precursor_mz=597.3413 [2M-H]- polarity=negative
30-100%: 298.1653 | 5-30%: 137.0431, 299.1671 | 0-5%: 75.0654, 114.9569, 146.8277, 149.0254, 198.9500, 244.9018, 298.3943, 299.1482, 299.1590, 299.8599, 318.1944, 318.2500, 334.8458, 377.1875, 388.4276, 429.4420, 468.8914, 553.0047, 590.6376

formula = C16H21N5O
precursor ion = C32H41N10O2-
fragments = 298.1653 C16H20N5O-
groups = amide; benzene ring
smiles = C1CC(N(C)C(=O)CCCc2nnn[nH]2)Cc2ccccc21
instrument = Bruker timsTOF Pro 2
collision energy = 40 eV
ccs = 239.5
